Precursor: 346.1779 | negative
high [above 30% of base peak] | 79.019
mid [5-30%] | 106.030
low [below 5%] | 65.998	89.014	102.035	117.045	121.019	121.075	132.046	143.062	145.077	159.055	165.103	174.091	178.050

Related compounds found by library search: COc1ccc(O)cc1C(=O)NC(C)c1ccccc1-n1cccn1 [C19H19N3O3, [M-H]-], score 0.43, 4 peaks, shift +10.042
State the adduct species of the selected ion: [M-H]-
Candidate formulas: C13H28F3N3O2S (-0.7 ppm), C18H25N3O4 (+1.9 ppm), C16H27F2N3OS (+2.6 ppm), C18H25F4NO (-5.9 ppm), C15H26F5NO2 (-9.2 ppm); 35 CHNOPSFCl formulas within 10 ppm
Which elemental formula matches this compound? C18H25N3O4
Connectivity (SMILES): c1(C(=O)NCC2(N3CCOCC3)CC(OCC)C2)cc(C#N)oc1C
MS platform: Bruker timsTOF Pro 2
Collision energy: 60 eV
Collision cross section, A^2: 198.3
